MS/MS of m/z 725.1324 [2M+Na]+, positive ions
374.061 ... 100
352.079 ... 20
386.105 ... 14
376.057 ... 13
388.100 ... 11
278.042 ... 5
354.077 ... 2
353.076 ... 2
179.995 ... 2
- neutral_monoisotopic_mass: 351.0711
- Molecular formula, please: C15H17N3O3S2
- Instrument: Bruker timsTOF Pro 2
- Energy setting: 40 eV
- Collision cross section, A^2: 243.4
